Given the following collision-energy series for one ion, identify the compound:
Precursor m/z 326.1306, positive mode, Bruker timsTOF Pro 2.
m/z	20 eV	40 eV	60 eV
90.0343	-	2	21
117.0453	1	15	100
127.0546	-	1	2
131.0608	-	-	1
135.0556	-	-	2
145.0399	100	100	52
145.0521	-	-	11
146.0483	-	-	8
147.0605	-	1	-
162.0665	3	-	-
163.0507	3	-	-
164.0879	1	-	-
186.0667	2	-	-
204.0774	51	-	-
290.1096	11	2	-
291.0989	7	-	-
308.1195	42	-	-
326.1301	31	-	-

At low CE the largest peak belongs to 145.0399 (C8H5N2O+); by high CE, 117.0453 (C7H5N2+) is largest.
{"adduct": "[M+H]+", "fragments": "308.1195 C18H15FN3O+; 290.1096 C18H13FN3+; 204.0774 C10H10N3O2+; 145.0521 C9H7NO+; 145.0399 C8H5N2O+; 117.0453 C7H5N2+", "formula": "C18H16FN3O2", "smiles": "c1(C(=O)N2CC(O)CC2c2cccc(F)c2)cccc2[nH]cnc12"}
